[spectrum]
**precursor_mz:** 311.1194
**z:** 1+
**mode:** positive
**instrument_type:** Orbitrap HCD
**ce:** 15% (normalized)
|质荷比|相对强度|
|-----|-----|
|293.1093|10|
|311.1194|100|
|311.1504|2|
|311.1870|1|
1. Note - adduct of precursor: [M+H]+
2. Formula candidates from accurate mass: C12H23ClN2O3S (+1.1 ppm), C9H18N4O8 (-1.1 ppm), C15H16F2N2O3 (-2.5 ppm); 25 CHNOPSFCl formulas within 5 ppm
3. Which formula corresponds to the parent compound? C15H16F2N2O3
4. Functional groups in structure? carboxylic acid; aniline nitrogen; benzene ring; pyridine; aryl fluoride
5. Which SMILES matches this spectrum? CCCNc1c(F)cc2c(=O)c(C(=O)O)cn(CC)c2c1F
